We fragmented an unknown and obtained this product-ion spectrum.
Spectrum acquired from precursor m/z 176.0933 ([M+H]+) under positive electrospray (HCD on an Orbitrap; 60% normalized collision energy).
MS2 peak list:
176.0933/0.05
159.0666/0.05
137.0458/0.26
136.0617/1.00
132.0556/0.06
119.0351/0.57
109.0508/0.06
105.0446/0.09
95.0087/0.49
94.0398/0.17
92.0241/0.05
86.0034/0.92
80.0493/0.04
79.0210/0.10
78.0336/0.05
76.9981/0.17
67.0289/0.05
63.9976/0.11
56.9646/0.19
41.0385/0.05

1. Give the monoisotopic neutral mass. 175.0858
2. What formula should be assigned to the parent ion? C8H10N5+
3. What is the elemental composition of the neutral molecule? C8H9N5
4. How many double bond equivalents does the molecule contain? 7
5. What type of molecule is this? Purines and purine derivatives
6. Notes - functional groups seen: aniline nitrogen; imidazole; pyrimidine
7. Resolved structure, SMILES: CC=Cn1cnc2c(N)ncnc21
8. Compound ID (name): (Z)-9-Propenyladenine
